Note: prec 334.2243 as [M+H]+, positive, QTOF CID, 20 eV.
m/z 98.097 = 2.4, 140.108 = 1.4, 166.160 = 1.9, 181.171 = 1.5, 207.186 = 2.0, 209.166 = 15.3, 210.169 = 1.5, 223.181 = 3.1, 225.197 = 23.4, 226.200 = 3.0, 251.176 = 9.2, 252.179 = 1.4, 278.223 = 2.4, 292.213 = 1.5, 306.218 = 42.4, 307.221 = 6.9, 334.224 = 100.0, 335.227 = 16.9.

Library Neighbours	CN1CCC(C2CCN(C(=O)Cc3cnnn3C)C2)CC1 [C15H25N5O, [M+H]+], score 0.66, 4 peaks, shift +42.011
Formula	C17H27N5O2
Smiles	CC(=O)N1CCCCCC1C1CCN(C(=O)c2cnnn2C)CC1
